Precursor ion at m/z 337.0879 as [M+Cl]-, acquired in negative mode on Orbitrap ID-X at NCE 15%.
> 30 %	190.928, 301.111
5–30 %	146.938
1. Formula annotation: C17H19ClN2O
2. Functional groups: amide; benzene ring; aryl chloride
3. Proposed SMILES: Cc1[nH]c(-c2ccc(Cl)cc2)cc1C(=O)NC1CCCC1
